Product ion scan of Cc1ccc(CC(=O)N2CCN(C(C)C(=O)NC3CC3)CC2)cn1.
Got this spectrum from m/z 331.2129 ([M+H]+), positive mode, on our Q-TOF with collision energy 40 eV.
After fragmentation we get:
peak_mz	84.081	98.084	106.066	113.108	134.060	177.103	203.118	246.161
RA	3	3	19	100	90	8	26	64
annotation	C5H10N+	C5H10N2+	C7H8N+	C6H13N2+	C8H8NO+	C10H13N2O+	C12H15N2O+	C14H20N3O+
Collision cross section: 177.8
